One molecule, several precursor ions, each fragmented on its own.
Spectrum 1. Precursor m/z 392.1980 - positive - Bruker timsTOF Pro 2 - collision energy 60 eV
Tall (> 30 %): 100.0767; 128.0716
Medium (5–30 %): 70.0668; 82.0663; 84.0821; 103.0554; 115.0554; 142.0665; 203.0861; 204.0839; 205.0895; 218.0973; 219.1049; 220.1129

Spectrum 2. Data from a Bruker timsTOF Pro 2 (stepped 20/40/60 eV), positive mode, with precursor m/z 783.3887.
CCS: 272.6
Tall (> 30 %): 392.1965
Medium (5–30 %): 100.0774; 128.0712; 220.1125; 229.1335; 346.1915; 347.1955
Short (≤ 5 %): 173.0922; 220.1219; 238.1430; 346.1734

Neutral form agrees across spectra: 391.1907 from 392.1980 as [M+H]+; 391.1907 from 783.3887 as [2M+H]+.
Formula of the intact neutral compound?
C23H25N3O3
Identify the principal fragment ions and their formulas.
from the [2M+H]+ precursor, 392.1965 C23H26N3O3+; 346.1915 C22H24N3O+; 229.1335 C14H17N2O+; 220.1125 C16H14N+; 128.0712 C6H10NO2+
What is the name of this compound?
(2R)-1-({[2-(1H-indol-3-yl)-2-phenylethyl]carbamoyl}methyl)pyrrolidine-2-carboxylic acid
Output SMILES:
O=C(CN1CCCC1C(=O)O)NCC(c1ccccc1)c1c[nH]c2ccccc12
